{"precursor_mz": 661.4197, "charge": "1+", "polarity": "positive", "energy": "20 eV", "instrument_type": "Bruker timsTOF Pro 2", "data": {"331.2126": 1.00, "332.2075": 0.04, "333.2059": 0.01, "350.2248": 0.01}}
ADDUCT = [2M+H]+
FORMULA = C18H26N4O2
